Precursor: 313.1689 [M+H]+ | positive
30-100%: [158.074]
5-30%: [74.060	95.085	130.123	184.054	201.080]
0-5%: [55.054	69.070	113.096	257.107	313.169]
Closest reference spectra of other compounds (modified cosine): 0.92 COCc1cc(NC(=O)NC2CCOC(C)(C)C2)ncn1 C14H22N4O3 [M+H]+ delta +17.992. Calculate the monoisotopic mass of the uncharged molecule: 312.1620. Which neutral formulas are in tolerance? C12H26FN2O4P (+0.6 ppm), C14H24N4O2S (-1.2 ppm), C16H25ClN2O2 (+3.7 ppm); 14 CHNOPSFCl formulas within 5 ppm. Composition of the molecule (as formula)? C14H24N4O2S. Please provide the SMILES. CC1(C)CC(NC(=O)Nc2nnc(C(C)(C)C)s2)CCO1. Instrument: Orbitrap ID-X. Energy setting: 30% (normalized).
